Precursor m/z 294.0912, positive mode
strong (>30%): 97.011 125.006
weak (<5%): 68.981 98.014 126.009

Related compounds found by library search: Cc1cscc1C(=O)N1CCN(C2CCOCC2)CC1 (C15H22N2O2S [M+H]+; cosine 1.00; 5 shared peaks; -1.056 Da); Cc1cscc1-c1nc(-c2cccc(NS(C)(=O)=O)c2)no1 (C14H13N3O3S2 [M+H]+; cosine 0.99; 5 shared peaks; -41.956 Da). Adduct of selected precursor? [M+H]+. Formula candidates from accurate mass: C13H15N3O3S (+1.7 ppm), C10H16FN3O4S (-2.2 ppm), C10H14ClF2N5O (-5.4 ppm), C7H17F2N3O5S (-6.1 ppm); 43 CHNOPSFCl formulas within 10 ppm. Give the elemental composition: C13H15N3O3S. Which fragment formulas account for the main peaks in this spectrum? 125.006 C6H5OS+; 97.011 C5H5S+. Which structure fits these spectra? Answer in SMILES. Cc1noc(C2COCCN2C(=O)c2cscc2C)n1. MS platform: Bruker timsTOF Pro 2. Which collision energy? 60 eV. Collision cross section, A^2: 163.4.
